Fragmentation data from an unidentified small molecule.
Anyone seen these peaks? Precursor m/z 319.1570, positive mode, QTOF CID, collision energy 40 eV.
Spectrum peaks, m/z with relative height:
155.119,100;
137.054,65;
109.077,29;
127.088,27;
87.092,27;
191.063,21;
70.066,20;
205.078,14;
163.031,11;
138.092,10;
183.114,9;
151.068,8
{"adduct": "[M+H]+", "neutral_mass": "318.1492", "precursor_ion": "C16H20FN4O2+", "fragments": "155.119 C8H15N2O+; 137.054 C7H6FN2+; 127.088 C6H11N2O+", "diagnostic_ions": "70.066 = pyrrolinium (proline/pyrrolidine immonium)", "formula": "C16H19FN4O2", "rdbe": "9", "groups": "amide; primary amine; benzene ring; pyrrolidine; aryl fluoride", "smiles": "NC1CCN(C(=O)CCCc2nc(-c3ccc(F)cc3)no2)C1", "name": "1-(3-aminopyrrolidin-1-yl)-4-[3-(4-fluorophenyl)-1,2,4-oxadiazol-5-yl]butan-1-one"}
